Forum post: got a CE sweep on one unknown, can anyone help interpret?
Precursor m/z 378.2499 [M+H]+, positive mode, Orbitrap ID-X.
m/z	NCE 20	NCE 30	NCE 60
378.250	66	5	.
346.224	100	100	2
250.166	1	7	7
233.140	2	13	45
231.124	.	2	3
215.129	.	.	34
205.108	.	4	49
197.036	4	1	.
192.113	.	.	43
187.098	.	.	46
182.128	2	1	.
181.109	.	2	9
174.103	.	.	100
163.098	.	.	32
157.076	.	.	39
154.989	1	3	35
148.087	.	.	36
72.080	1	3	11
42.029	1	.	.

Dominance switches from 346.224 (C18H28N5O2+) to 174.103 (C10H12N3+) across the collision energy range.
fragments: 346.224 C18H28N5O2+; 233.140 C12H17N4O+; 215.129 C12H15N4+; 205.108 C10H13N4O+; 192.113 C10H14N3O+; 187.098 C10H11N4+; 174.103 C10H12N3+; 163.098 C8H11N4+
formula: C19H31N5O3
smiles: Cc1c(C)nc(C(=O)NC)nc1N1CCC(NCC2(OC)CCOCC2)C1
